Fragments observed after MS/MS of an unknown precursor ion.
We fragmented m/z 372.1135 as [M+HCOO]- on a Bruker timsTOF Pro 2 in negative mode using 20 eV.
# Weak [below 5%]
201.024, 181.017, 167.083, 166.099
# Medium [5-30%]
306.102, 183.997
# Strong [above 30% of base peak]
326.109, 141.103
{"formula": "C15H19ClFN3O2", "smiles": "CNC(=O)C1CCCC1NC(=O)NCc1ccc(Cl)cc1F", "name": "2-({[(4-chloro-2-fluorophenyl)methyl]carbamoyl}amino)-N-methylcyclopentane-1-carboxamide"}
